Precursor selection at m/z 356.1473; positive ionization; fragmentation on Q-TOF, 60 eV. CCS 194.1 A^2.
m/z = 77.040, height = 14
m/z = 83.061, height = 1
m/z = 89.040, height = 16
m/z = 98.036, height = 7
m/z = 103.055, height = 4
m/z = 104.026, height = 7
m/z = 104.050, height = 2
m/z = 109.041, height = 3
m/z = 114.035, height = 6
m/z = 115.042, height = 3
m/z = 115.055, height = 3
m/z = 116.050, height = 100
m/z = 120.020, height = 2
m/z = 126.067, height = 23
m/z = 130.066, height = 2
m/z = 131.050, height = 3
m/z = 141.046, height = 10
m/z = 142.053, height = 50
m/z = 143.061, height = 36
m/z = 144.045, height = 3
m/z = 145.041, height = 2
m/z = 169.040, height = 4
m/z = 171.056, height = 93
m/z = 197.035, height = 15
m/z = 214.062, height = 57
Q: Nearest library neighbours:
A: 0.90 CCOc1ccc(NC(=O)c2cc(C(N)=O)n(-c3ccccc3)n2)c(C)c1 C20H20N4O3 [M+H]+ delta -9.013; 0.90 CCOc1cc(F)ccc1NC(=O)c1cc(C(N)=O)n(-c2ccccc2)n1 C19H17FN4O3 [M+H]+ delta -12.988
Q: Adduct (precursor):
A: [M+H]+
Q: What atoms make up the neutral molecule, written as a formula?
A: C16H17N7O3
Q: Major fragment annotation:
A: 214.062 C11H8N3O2+; 171.056 C10H7N2O+; 142.053 C9H6N2+
Q: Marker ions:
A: 77.040 = phenyl
Q: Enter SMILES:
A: NC(=O)c1cc(C(=O)NCCCc2nc(=O)[nH][nH]2)nn1-c1ccccc1
